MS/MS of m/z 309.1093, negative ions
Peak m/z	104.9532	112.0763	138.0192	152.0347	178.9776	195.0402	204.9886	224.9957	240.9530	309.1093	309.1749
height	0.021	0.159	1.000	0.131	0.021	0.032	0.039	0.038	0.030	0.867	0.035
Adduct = [M-H]-
Candidate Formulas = C14H18N2O6 (+0.3 ppm), C20H16F2O (-1.1 ppm), C15H16F6 (+3.1 ppm); 22 CHNOPSFCl formulas within 5 ppm
Formula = C14H18N2O6
Smiles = N(C(=O)COc1ccc([N+](=O)[O-])cc1)C(C)(C)CCC(=O)O
Instrument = Orbitrap ID-X
Collision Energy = 20% (normalized)
